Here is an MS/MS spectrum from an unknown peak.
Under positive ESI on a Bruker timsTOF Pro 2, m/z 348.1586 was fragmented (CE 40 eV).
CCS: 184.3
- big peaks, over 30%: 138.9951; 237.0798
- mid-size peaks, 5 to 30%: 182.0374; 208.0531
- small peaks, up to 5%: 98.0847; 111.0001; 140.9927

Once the [M+H]+ adduct is accounted for, M = 348.1586 - 1.0073 = 347.1513 Da.
Taking C17H22ClN5O from the 61 candidates at 10 ppm (+0.1 ppm error, RDBE 9).
Can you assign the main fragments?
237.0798 C12H14ClN2O+, loss of C5H9N3
208.0531 C11H11ClNO+, loss of C6H12N4
182.0374 C9H9ClNO+, loss of C8H14N4
138.9951 C7H4ClO+, loss of C10H19N5
111.0001 C6H4Cl+, loss of C11H19N5O
Substructures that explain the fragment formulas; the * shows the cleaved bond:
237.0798 *CN1CCN(C(=O)c2ccc(Cl)cc2)CC1
208.0531 *CCN(CC*)C(=O)c1ccc(Cl)cc1
138.9951 *C(=O)c1ccc(Cl)cc1
111.0001 *c1ccc(Cl)cc1
Structure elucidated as CCn1c(C)nnc1CN1CCN(C(=O)c2ccc(Cl)cc2)CC1; its formula is C17H22ClN5O.
